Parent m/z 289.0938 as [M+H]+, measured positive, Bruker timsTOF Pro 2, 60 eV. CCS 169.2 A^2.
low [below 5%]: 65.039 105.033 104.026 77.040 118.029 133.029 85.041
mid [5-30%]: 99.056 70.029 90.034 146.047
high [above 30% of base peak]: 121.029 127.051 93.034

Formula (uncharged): C13H12N4O4
Structure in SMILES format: n1coc(-c2ccc(OCC(=O)N3CCNC3=O)cc2)n1
